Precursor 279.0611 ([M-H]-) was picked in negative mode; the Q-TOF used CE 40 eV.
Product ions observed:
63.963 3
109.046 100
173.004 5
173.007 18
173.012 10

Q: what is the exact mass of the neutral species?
280.0682
Looking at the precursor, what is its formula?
C13H12FN2O2S-
Fragment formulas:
109.046 C7H6F-, 63.963 O2S-
What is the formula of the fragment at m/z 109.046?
C7H6F-
Which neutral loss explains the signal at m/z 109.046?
C6H6N2O2S
Formula:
C13H13FN2O2S
Structure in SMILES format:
C(NS(=O)(=O)c1ccc(F)c(C)c1)c1ccccn1
